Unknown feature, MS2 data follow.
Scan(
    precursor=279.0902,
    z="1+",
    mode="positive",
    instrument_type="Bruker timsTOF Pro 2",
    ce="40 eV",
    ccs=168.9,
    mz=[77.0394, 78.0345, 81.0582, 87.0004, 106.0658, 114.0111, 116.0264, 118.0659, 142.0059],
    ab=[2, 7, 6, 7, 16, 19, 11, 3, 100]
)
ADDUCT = [M+H]+
FORMULA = C14H15ClN2O2
SMILES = Cn1cc(Cl)cc1C(=O)Nc1ccc(CCO)cc1
